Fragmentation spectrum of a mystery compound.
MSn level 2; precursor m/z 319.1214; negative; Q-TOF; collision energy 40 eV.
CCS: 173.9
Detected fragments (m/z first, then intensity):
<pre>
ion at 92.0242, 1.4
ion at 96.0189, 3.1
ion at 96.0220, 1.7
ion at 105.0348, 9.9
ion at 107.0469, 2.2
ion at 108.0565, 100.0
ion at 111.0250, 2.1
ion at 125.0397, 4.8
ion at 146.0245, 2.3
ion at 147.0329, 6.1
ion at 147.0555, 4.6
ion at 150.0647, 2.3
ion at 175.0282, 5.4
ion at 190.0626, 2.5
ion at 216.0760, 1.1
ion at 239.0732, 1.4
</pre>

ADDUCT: [M-H]-
FORMULA: C15H17FN4O3
GROUPS: amide; methoxy; benzene ring; aryl fluoride
SMILES: c1cc(C(=O)NCC2CCC(c3ncn[nH]3)O2)c(F)cc1OC
